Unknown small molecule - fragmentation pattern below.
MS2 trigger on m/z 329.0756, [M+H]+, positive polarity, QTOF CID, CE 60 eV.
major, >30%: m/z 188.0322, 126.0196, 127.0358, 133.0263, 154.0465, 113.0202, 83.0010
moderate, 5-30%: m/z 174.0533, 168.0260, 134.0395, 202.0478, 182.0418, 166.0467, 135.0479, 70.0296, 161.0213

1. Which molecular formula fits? C14H11F3N2O4
2. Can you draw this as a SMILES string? COc1cc(C(=O)N2CCOc3c2cccc3C(F)(F)F)on1
